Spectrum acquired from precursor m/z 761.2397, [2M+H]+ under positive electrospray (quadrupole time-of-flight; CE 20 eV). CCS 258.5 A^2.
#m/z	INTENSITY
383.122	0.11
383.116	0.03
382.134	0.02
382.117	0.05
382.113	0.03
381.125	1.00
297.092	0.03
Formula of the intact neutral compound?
C16H20N4O5S
